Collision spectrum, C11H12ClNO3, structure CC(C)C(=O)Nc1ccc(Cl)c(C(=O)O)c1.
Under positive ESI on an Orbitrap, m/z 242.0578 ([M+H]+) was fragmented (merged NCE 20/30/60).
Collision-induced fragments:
**ABUNDANT (above 30% of base peak)** 224.0473 [C11H11ClNO2+]
**LESS ABUNDANT (5-30%)** 242.0575 [C11H13ClNO3+] 196.0525 [C10H11ClNO+] 154.0054 [C7H5ClNO+] 93.0570 [C6H7N+] 43.0541 [C3H7+] 41.0385 [C3H5+]
**LOW ABUNDANCE (below 5%)** 144.0208 [C6H7ClNO+] 128.0260 [C6H7ClN+] 126.0101 [C6H5ClN+] 98.9992 90.0334 [C6H4N+]
